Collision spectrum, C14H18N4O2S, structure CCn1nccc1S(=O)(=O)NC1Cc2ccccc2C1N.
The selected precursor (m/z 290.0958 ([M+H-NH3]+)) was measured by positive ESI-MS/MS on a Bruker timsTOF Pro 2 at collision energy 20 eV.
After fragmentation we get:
103.0547 [5] (C8H7+)
130.0656 [100] (C9H8N+)
159.0230 [23]
226.1349 [24]
290.0963 [26] (C14H16N3O2S+)
CCS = 158.4
